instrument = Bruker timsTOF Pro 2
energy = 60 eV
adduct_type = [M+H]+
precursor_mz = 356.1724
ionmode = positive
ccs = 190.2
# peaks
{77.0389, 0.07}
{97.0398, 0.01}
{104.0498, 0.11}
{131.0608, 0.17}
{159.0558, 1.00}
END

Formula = C18H21N5O3
Smiles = C1(Oc2cnn(CC)c2)CN(C(=O)c2cnn3ccc(C)cc23)CC1O
Name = (3R,4R)-4-[(1-ethyl-1H-pyrazol-4-yl)oxy]-1-{5-methylpyrazolo[1,5-a]pyridine-3-carbonyl}pyrrolidin-3-ol
